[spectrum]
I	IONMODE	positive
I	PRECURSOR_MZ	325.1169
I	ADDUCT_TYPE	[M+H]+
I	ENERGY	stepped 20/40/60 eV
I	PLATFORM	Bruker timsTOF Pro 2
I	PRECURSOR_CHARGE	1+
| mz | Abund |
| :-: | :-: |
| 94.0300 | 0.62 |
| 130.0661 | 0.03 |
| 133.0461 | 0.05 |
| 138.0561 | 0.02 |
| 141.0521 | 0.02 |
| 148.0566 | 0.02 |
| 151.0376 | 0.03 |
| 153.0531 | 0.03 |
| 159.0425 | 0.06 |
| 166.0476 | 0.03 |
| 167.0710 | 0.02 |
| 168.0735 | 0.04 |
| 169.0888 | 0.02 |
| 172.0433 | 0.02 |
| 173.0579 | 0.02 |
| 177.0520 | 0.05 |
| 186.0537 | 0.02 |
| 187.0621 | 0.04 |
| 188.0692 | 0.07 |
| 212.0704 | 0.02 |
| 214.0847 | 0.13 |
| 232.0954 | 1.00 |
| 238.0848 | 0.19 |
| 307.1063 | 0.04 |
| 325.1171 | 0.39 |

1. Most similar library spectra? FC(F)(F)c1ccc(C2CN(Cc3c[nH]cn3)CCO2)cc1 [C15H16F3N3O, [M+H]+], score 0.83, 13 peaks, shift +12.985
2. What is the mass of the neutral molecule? 324.1086
3. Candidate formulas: C16H15F3N2O2 (+3.3 ppm), C10H17F5N2O4 (-3.8 ppm), C14H26ClO2PS (+5.1 ppm); 61 CHNOPSFCl formulas within 10 ppm
4. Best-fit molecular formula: C16H15F3N2O2
5. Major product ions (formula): 232.0954 C11H13F3NO+; 214.0847 C11H11F3N+; 188.0692 C9H9F3N+
6. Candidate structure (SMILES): O=C(c1ccc[nH]1)N1CCOC(c2ccc(C(F)(F)F)cc2)C1
7. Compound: 4-(1H-pyrrole-2-carbonyl)-2-[4-(trifluoromethyl)phenyl]morpholine
